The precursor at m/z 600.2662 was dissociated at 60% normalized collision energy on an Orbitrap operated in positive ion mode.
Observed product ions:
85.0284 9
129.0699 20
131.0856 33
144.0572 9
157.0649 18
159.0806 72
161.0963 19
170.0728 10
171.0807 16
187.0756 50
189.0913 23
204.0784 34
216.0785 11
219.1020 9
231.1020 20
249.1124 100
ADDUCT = [M+NH4]+
FORMULA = C28H38O13
CLASS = Lignans, neolignans and related compounds / Lignan glycosides
SMILES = c1(OC2OC(CO)C(O)C(O)C2O)c(OC)cc2c(c1OC)CC(CO)C(CO)C2c1cc(OC)c(O)c(OC)c1
